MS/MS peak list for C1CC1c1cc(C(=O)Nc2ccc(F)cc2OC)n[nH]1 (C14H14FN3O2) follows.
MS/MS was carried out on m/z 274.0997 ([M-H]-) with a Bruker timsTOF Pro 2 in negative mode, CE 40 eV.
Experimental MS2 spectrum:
<mz>125.028 242.074 152.016 258.068 173.040 222.067 107.062 175.031 148.044 215.065 120.025 176.038</mz>
<intensity>100 23 19 16 15 9 9 4 4 4 4 3</intensity>
Collision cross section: 166.5
